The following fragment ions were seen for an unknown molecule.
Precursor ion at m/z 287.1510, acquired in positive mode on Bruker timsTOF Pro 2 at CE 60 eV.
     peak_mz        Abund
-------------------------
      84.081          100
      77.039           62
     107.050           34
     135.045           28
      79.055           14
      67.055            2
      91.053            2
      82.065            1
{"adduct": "[M+H]+", "formula": "C15H18N4O2", "smiles": "Cc1ccc(O)c(C(=O)N2CCCC(n3ccnn3)C2)c1", "name": "4-methyl-2-[3-(1H-1,2,3-triazol-1-yl)piperidine-1-carbonyl]phenol"}
